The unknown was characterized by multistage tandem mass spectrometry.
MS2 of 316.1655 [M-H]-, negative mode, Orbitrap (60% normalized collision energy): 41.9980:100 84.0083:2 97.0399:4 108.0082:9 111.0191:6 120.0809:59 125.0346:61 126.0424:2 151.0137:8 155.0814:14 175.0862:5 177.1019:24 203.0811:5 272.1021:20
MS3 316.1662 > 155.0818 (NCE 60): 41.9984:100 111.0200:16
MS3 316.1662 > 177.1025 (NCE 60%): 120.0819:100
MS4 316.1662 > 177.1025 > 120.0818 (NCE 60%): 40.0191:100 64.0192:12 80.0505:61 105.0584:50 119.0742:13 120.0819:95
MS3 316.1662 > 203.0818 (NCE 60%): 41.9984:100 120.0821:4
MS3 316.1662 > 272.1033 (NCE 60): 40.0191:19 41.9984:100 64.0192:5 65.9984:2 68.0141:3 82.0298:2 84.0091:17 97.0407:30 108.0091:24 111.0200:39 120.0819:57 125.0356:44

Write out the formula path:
C17H22N3O3- -(C10H11NO)-> C7H11N2O2-
C17H22N3O3- -(C7H9NO2)-> C10H13N2O- -(C2H3NO)-> C8H10N-
C17H22N3O3- -(C6H11NO)-> C11H11N2O2-
C17H22N3O3- -(C3H8)-> C14H14N3O3-
1. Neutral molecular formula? C17H23N3O3
2. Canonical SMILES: CCC1(CC)NC(=O)N(CC(=O)Nc2cc(C)cc(C)c2)C1=O
